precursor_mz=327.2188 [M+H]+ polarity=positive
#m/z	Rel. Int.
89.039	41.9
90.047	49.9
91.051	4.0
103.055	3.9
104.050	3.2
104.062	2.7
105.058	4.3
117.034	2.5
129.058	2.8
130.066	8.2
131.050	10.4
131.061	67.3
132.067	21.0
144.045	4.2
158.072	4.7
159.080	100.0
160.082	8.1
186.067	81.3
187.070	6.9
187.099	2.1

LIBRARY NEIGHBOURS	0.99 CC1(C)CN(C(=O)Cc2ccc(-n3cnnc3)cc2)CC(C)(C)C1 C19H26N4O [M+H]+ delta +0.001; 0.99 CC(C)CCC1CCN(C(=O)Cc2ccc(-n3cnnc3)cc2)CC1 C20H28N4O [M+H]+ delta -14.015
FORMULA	C19H26N4O
RDBE	9
GROUPS	amide, benzene ring
SMILES	CC(C)C1CCCN(C(=O)Cc2ccc(-n3cnnc3)cc2)CC1
INSTRUMENT	Bruker timsTOF Pro 2
COLLISION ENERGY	60 eV
CCS	196.4
